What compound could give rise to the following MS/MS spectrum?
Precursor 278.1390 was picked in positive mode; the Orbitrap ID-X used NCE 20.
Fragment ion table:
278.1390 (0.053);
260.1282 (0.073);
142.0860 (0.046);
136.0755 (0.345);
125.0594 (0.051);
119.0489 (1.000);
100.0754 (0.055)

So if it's [M+H]+, the molecule itself is 278.1390 - 1.0073 = 277.1317 Da.
5 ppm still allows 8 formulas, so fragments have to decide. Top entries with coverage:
C15H19NO4 +1.1 ppm, 100%
C8H19N7O2S -1.3 ppm, 36%
C9H20N5O3P +4.9 ppm, 32%
Preferred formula C15H19NO4 -- +1.1 ppm, RDBE 7, strongest fragment support.
What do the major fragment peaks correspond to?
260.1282 C15H18NO3+, loss of water (H2O)
142.0860 C7H12NO2+, loss of C8H8O2
136.0755 C8H10NO+, loss of C7H10O3
125.0594 C7H9O2+, loss of C8H11NO2
119.0489 C8H7O+, loss of C7H13NO3
100.0754 C5H10NO+, loss of C10H10O3
Give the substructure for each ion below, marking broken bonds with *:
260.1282 *C(=O)CC1(NC(=O)c2ccc(C)cc2)CCOCC1
136.0755 *NC(=O)c1ccc(C)cc1
125.0594 *C(=O)CC1(*)CCOCC1
119.0489 *C(=O)c1ccc(C)cc1
Result: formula C15H19NO4, SMILES Cc1ccc(C(=O)NC2(CC(=O)O)CCOCC2)cc1
